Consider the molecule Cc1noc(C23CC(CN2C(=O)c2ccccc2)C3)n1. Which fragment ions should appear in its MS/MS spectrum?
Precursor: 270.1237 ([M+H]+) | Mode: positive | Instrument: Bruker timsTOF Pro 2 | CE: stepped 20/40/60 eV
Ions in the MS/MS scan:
mass_to_charge=77.039, rel_int=49, annotation=C6H5+;
mass_to_charge=105.034, rel_int=100, annotation=C7H5O+;
mass_to_charge=149.072, rel_int=5, annotation=C8H9N2O+;
mass_to_charge=270.124, rel_int=13, annotation=C15H16N3O2+
CCS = 158.0
